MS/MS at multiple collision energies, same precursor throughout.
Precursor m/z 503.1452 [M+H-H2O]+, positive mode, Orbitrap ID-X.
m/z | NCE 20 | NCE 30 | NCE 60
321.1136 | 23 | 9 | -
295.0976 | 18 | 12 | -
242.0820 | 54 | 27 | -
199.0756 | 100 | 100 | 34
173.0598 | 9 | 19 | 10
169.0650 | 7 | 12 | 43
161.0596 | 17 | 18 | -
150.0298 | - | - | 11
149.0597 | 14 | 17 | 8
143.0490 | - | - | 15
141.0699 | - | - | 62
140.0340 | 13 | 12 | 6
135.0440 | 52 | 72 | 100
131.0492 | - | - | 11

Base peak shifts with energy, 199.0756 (C13H11O2+) first, then 135.0440 (C8H7O2+) at the top of the ramp.
Fragments	321.1136 C20H17O4+, 295.0976 C18H15O4+, 242.0820 C14H12NO3+, 199.0756 C13H11O2+, 173.0598 C11H9O2+, 169.0650 C12H9O+, 161.0596 C10H9O2+, 149.0597 C9H9O2+
Formula	C27H24N2O9
Smiles	O=C(Oc1ccc([N+](=O)[O-])cc1)N1CCC(C(O)(c2ccc3c(c2)OCO3)c2ccc3c(c2)OCO3)CC1
